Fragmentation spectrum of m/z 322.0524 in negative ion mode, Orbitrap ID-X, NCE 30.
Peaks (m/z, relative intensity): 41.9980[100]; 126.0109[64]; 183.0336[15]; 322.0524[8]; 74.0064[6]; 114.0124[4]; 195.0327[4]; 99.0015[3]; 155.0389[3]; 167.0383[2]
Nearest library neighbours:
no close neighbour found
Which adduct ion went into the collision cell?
[M-H]-
Formula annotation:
C13H14ClN5OS
Which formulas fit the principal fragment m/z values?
195.0327 C9H8ClN2O-, 183.0336 C8H8ClN2O-, 126.0109 C6H5ClN-, 41.9980 CNO-
In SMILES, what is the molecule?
Cc1nnc(N2CC(NC(=O)Nc3cccc(Cl)c3)C2)s1
Which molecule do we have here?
1-(3-Chlorophenyl)-3-[1-(5-methyl-1,3,4-thiadiazol-2-yl)azetidin-3-yl]urea
